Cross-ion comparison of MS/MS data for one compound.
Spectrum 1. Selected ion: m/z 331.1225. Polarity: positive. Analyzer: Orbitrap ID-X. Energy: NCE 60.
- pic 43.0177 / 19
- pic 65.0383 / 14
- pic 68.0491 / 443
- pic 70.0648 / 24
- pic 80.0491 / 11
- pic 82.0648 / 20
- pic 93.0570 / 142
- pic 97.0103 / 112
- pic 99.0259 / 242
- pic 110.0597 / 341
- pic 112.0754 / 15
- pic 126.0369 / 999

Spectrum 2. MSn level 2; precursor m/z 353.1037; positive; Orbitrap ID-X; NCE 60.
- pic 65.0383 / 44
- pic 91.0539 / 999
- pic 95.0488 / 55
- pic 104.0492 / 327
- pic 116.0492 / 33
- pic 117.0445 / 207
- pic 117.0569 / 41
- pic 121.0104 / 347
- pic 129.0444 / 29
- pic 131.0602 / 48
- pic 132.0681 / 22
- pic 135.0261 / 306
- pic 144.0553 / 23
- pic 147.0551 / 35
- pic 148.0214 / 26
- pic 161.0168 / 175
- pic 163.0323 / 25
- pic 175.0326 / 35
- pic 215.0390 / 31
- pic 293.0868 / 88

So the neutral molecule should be 330.1152 from 331.1225 as [M+H]+, 330.1145 from 353.1037 as [M+Na]+.
Candidate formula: C16H18N4O2S
Key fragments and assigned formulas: from the [M+Na]+ precursor, 175.0326 C9H7N2S+, 161.0168 C8H5N2S+, 147.0551 C8H7N2O+, 131.0602 C8H7N2+, 95.0488 C6H7O+
What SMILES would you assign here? Cc1noc(C)c1CC(=O)NCC(c1cccs1)n1cccn1
